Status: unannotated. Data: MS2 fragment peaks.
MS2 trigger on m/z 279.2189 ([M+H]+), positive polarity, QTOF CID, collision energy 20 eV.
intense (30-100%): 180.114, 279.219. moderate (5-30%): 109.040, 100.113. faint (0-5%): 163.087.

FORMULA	C15H26N4O
SMILES	C1(C)CCCN(C(C)(C)CNC(=O)c2n[nH]cc2C)C1
